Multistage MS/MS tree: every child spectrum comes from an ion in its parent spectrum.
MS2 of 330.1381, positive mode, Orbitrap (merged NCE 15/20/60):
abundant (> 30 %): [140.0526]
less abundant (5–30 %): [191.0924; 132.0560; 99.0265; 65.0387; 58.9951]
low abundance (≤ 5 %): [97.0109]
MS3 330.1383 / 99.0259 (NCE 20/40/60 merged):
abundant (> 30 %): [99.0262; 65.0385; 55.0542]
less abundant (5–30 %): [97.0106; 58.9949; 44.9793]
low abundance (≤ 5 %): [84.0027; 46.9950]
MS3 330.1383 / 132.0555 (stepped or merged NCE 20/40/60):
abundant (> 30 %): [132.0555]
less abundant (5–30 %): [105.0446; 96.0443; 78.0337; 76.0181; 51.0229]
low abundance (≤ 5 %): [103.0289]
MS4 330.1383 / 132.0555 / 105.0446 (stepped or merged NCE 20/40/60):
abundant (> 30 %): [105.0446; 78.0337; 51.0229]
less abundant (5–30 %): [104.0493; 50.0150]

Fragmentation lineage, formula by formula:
C16H20N5OS+, minus C9H14N2OS gives C7H6N3+, minus CHN gives C6H5N2+
{"adduct": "[M+H]+", "formula": "C16H19N5OS", "smiles": "Cc1nc(C)c(C(C)N(C)C(=O)Cn2ncc3cccnc32)s1"}
